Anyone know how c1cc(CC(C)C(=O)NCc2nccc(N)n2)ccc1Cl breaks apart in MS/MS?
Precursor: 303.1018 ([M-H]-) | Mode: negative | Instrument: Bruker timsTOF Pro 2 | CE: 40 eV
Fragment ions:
'94.042': 172 = C4H4N3-
'121.051': 25 = C5H5N4-
'123.068': 1000 = C5H7N4-
